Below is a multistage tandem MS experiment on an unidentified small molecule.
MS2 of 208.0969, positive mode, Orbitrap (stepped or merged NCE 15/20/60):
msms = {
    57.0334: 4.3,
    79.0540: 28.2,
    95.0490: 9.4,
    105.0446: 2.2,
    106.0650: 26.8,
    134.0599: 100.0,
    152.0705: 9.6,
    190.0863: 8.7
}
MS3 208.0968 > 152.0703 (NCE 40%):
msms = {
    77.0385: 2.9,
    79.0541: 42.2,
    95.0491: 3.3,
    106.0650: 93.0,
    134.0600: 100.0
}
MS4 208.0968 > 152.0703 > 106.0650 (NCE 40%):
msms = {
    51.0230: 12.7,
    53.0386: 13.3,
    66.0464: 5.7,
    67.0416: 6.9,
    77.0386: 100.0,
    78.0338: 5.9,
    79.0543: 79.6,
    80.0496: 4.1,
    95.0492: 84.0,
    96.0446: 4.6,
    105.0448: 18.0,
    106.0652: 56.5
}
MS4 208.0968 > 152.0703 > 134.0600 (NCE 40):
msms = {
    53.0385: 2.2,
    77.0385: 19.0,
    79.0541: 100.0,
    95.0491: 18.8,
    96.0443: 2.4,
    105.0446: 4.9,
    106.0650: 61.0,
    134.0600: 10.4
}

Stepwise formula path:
C11H14NO3+ -(C3H4O)-> C8H10NO2+ -(CH2O2)-> C7H8N+
C11H14NO3+ -(C3H4O)-> C8H10NO2+ -(H2O)-> C8H8NO+
adduct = [M+H]+
formula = C11H13NO3
smiles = CCC(=O)Nc1c(C)cccc1C(=O)O
